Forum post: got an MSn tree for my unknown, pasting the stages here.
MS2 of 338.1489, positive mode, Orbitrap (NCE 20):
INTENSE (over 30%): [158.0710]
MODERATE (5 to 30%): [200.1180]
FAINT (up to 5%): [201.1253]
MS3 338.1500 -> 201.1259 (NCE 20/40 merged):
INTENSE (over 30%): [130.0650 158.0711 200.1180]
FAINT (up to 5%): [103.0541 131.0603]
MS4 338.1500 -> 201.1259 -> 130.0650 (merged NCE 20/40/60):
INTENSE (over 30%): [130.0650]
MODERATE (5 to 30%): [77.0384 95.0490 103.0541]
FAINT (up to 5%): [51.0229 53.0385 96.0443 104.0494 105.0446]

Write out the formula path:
C19H20N3O3+ -(C7H5O3)-> C12H15N3+
Q: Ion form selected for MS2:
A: [M+H]+
Q: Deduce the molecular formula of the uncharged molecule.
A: C19H19N3O3
Q: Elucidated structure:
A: CC(C)n1nccc1-c1ncccc1COc1cccc(O)c1C=O
Q: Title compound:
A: Voxelotor
